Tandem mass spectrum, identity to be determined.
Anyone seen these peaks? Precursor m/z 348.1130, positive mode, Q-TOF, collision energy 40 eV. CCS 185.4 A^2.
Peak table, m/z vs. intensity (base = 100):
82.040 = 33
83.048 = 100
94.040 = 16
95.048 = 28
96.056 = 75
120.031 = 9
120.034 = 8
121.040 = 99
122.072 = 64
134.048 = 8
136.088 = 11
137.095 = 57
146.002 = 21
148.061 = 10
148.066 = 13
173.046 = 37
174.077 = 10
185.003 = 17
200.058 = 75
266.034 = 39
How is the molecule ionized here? [M+H]+
Elemental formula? C15H17N5O3S
Structure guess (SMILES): CCc1noc2ncc(S(=O)(=O)Nc3ccnn3CC3CC3)cc12
